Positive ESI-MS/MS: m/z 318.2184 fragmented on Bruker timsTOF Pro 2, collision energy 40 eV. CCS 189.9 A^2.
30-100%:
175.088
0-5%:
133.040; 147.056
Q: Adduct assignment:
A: [M+H]+
Q: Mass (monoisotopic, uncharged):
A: 317.2103
Q: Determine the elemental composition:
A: C18H27N3O2
Q: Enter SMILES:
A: CC(C)COC1CCN(C(=O)Nc2cnc3c(c2)CCCC3)C1
